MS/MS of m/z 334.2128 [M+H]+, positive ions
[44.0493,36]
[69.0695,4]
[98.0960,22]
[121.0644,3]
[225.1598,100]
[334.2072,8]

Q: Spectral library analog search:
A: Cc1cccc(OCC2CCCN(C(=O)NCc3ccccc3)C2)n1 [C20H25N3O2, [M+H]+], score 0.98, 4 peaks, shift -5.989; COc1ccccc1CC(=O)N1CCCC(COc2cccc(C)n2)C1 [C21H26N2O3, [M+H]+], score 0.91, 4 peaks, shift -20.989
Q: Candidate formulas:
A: C18H27N3O3 (+0.8 ppm), C16H29F2N3S (+1.5 ppm), C15H28FN3O4 (-2.6 ppm), C13H28ClN7O (+3.4 ppm); 9 CHNOPSFCl formulas within 5 ppm
Q: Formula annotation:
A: C18H27N3O3
Q: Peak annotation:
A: 225.1598 C12H21N2O2+; 98.0960 C6H12N+; 44.0493 C2H6N+
Q: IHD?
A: 7
Q: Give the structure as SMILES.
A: Cc1cc(OCC2CCCN(C(=O)NC3CCOCC3)C2)ccn1
Q: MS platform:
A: Orbitrap ID-X
Q: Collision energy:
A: stepped or merged NCE 15/20/60
